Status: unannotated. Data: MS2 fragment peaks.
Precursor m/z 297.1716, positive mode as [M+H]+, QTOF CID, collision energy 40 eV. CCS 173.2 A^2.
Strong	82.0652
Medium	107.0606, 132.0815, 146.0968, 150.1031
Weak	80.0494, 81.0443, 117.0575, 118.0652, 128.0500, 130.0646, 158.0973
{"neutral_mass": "296.1637", "precursor_ion": "C17H21N4O+", "formula": "C17H20N4O", "rdbe": "10", "smiles": "CC(C(=O)N1CCc2ccccc21)N1CC(n2cccn2)C1"}
